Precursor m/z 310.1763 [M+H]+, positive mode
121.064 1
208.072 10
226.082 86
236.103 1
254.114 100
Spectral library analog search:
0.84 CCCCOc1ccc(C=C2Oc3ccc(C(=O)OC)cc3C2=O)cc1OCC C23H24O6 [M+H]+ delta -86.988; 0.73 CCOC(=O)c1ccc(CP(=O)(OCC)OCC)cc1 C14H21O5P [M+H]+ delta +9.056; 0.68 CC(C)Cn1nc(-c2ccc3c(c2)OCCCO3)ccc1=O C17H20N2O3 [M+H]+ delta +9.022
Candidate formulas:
C15H23N3O4 (+0.5 ppm), C15H29ClFNS (-1.0 ppm), C9H24N7O3P (+3.9 ppm), C13H28NO5P (-4.8 ppm); 11 CHNOPSFCl formulas within 5 ppm
Candidate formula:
C15H23N3O4
2D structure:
O=C(OCC)c1nn(C)c2c1CN(C(=O)OC(C)(C)C)CC2
Instrument:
Orbitrap ID-X
CE:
NCE 15%
